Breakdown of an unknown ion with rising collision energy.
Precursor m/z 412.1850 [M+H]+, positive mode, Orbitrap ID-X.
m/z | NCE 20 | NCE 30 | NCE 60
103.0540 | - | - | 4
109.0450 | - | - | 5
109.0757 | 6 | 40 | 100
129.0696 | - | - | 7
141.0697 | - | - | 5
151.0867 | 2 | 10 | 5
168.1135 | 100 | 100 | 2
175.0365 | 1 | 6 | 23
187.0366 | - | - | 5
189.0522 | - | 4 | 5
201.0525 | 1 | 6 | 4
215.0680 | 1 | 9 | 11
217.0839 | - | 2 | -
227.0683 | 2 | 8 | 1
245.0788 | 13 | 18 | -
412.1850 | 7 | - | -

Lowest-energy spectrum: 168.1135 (C8H14N3O+) on top. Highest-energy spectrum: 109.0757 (C6H9N2+) on top.
Elemental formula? C20H24F3N3O3. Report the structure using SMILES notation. Cc1c(CCC(=O)NC2(c3cccc(OC(F)(F)F)c3)CCOCC2)cnn1C.
